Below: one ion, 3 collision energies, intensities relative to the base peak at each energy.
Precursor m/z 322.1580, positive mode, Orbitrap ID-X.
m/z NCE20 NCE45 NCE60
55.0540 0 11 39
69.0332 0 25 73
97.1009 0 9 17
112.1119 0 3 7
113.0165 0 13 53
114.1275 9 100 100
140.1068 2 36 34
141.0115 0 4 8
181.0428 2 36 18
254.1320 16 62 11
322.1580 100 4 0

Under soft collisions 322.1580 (C16H24N3O2S+) leads; under hard collisions 114.1275 (C7H16N+) leads.
Identify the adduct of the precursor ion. [M+H]+
Fragment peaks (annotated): 254.1320 C12H20N3OS+, 181.0428 C8H9N2OS+, 140.1068 C8H14NO+, 114.1275 C7H16N+, 113.0165 C4H5N2S+, 97.1009 C7H13+, 69.0332 C4H5O+, 55.0540 C4H7+
Formula: C16H23N3O2S
Structure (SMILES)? CCC1CCCCN1C(=O)Cc1csc(NC(=O)C2CC2)n1
